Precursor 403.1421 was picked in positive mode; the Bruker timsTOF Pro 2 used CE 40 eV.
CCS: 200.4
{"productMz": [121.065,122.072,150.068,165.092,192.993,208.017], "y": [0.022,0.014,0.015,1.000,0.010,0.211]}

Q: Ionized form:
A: [M+H]+
Q: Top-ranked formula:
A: C21H23ClN2O4
Q: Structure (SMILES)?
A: c1(C(=O)N(C)Cc2cc(OC)c(OC)cc2C)c[nH]c2cc(Cl)c(OC)cc12
